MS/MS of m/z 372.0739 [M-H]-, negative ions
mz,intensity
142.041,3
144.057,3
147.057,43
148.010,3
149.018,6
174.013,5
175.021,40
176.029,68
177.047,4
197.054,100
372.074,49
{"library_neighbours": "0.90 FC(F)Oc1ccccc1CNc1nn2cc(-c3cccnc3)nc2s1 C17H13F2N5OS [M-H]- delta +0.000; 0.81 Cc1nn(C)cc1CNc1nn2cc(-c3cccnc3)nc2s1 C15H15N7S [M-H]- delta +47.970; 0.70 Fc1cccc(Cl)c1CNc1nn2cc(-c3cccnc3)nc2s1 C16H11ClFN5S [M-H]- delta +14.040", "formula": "C17H13F2N5OS", "smiles": "FC(F)Oc1cccc(CNc2nn3cc(-c4cccnc4)nc3s2)c1", "instrument": "Bruker timsTOF Pro 2", "collision_energy": "stepped 20/40/60 eV", "ccs": "189.9"}
